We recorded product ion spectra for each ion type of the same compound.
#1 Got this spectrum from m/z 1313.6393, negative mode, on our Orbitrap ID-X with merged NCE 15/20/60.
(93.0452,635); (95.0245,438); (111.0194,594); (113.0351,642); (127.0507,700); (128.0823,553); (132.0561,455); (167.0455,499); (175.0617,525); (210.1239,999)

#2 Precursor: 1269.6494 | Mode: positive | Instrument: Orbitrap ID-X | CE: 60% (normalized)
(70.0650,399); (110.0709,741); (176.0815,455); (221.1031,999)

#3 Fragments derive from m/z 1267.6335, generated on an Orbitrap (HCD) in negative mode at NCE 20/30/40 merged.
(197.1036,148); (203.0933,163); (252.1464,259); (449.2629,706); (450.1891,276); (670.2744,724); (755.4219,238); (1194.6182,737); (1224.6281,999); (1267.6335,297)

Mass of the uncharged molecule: 1268.6411 from 1313.6393 as [M+HCOO]-; 1268.6421 from 1269.6494 as [M+H]+; 1268.6408 from 1267.6335 as [M-H]-.
FORMULA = C59H84N18O14
FRAGMENTS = from the [M-H]- precursor, 1224.6281 C58H82N17O13-; 1194.6182 C57H80N17O12-; 670.2744 C33H36N9O7-; 203.0933 C10H11N4O-
SMILES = CC(C)CC(NC(=O)C(COC(C)(C)C)NC(=O)C(Cc1ccc(O)cc1)NC(=O)C(CO)NC(=O)C(Cc1c[nH]c2ccccc12)NC(=O)C(Cc1cnc[nH]1)NC(=O)C1CCC(=O)N1)C(=O)NC(CCCN=C(N)N)C(=O)N1CCCC1C(=O)NNC(N)=O
NAME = goserelin
